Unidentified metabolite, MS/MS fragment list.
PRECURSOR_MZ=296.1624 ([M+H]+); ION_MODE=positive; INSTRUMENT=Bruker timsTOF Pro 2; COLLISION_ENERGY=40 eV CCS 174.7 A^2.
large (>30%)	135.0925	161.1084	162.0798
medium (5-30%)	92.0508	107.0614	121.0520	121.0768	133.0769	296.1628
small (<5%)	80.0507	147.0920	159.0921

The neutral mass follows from [M+H]+ as 296.1624 - 1.0073 = 295.1551 Da.
Entry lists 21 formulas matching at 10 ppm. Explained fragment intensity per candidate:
C15H17N7 +2.0 ppm, 100%
C14H22ClN5 -4.2 ppm, 100%
C14H21N3O4 +6.5 ppm, 100%
C12H21N7S -9.5 ppm, 100%
Result: C15H17N7 (+2.0 ppm, RDBE 11). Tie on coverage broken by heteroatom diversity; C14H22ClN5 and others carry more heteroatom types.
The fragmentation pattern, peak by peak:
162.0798 C7H8N5+, loss of C8H10N2
161.1084 C10H13N2+, loss of C5H5N5
135.0925 C8H11N2+, loss of C7H7N5
121.0520 C5H5N4+, loss of C10H13N3
92.0508 C6H6N+, loss of C9H12N6
Match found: C15H17N7 / c1ccc(N2CCN(c3ccc4nncn4n3)CC2)nc1C
